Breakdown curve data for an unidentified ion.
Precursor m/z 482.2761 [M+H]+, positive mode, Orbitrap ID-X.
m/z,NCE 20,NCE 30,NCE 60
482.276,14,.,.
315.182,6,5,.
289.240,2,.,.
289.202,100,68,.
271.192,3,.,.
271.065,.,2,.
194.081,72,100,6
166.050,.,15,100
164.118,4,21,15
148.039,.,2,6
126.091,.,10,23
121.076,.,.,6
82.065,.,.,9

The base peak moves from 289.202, C16H25N4O+, at the lowest energy to 166.050, C8H8NO3+, at the highest.
FRAGMENTS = 289.202 C16H25N4O+; 194.081 C10H12NO3+; 166.050 C8H8NO3+; 164.118 C9H14N3+; 126.091 C7H12NO+
FORMULA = C26H35N5O4
SMILES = CCOC(=O)c1[nH]c(C)c(C(=O)N2CCC(CC(=O)N3CCN(c4ccccn4)CC3)CC2)c1C
